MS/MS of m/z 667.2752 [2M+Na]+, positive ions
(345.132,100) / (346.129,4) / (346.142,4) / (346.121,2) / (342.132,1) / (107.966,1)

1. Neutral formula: C18H18N4O2
2. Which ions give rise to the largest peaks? 345.132 C18H18N4NaO2+
3. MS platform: Bruker timsTOF Pro 2
4. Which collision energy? 20/40/60 eV combined
5. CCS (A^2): 252.9
